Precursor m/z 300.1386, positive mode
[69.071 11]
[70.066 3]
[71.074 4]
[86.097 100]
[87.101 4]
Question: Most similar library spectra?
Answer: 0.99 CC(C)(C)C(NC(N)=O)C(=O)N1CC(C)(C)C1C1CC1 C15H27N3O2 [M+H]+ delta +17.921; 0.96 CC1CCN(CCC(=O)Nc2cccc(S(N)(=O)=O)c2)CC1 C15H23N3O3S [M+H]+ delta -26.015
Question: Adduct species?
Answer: [M+H]+
Question: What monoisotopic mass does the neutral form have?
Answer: 299.1304
Question: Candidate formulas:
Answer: C13H21N3O3S (+3.2 ppm), C12H23ClFNO4 (+4.5 ppm), C15H19F2NO3 (-6.6 ppm), C10H25N3O3S2 (-8.1 ppm), C14H22NO4P (+9.0 ppm); 30 CHNOPSFCl formulas within 10 ppm
Question: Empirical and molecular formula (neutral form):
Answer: C13H21N3O3S
Question: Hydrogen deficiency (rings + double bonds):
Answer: 5
Question: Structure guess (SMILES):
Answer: Cc1cc(NC(=O)C(N)C(C)(C)C)cc(S(N)(=O)=O)c1
Question: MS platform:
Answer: Bruker timsTOF Pro 2
Question: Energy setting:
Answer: 40 eV
Question: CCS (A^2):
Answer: 183.5
